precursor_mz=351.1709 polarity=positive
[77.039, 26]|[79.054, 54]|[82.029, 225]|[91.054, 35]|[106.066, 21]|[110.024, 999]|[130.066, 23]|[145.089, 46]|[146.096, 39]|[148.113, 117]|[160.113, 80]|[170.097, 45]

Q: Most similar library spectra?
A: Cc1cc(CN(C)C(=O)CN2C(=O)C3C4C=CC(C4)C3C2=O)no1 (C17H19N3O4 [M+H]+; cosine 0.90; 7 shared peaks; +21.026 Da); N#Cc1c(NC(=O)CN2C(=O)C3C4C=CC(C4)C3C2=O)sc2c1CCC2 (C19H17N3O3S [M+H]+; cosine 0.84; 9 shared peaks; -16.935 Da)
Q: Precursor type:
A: [M+H]+
Q: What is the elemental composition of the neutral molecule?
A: C21H22N2O3
Q: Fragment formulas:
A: 148.113 C10H14N+; 110.024 C5H4NO2+; 82.029 C4H4NO+
Q: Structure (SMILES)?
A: O=C(CN1C(=O)C2C3C=CC(C3)C2C1=O)Nc1cccc2c1CCCC2
Q: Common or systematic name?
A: 2-{3,5-dioxo-4-azatricyclo[5.2.1.0,2,6]dec-8-en-4-yl}-N-(5,6,7,8-tetrahydronaphthalen-1-yl)acetamide
Q: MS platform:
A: Bruker timsTOF Pro 2
Q: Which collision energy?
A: 60 eV
Q: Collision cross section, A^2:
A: 181.0
